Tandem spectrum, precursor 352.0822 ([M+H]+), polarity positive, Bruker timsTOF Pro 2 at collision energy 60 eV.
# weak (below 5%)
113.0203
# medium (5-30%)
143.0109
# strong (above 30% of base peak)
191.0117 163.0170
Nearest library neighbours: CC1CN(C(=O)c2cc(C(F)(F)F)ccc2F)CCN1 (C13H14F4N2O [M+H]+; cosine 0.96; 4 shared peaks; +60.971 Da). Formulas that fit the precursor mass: C15H9F4N5O (+1.7 ppm), C11H24Cl2FN3S2 (-6.7 ppm), C15H15ClFN5S (+8.1 ppm); 105 CHNOPSFCl formulas within 10 ppm. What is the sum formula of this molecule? C15H9F4N5O. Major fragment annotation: 191.0117 C8H3F4O+, 163.0170 C7H3F4+, 143.0109 C7H2F3+. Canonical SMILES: O=C(Nc1ccccc1-c1nn[nH]n1)c1cccc(C(F)(F)F)c1F.
